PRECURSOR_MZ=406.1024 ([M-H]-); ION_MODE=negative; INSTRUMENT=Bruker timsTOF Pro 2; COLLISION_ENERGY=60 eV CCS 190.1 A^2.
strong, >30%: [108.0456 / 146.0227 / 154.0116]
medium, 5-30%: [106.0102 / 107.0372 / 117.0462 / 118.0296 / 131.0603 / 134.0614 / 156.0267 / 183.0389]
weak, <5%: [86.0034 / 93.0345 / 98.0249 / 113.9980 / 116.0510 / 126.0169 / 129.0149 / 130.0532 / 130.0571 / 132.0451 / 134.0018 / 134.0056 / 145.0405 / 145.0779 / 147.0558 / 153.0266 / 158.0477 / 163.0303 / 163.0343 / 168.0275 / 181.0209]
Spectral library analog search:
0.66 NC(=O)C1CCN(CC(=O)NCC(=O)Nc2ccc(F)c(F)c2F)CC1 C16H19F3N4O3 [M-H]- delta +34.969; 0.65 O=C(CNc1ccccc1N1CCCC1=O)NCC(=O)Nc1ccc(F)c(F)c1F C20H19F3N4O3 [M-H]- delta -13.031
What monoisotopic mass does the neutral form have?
407.1093
Suggest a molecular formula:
C19H16F3N3O4
Formula, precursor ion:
C19H15F3N3O4-
MS2 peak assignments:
156.0267 C7H4F2NO-; 154.0116 C7H2F2NO-; 146.0227 C6H3F3N-; 134.0614 C8H8NO-; 118.0296 C7H4NO-; 108.0456 C6H6NO-; 107.0372 C6H5NO-; 106.0102 C6HFN-
Inferred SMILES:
CC(=O)N1CC(C(=O)NCC(=O)Nc2ccc(F)c(F)c2F)Oc2ccccc21
Identity:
2-[(4-acetyl-3,4-dihydro-2H-1,4-benzoxazin-2-yl)formamido]-N-(2,3,4-trifluorophenyl)acetamide
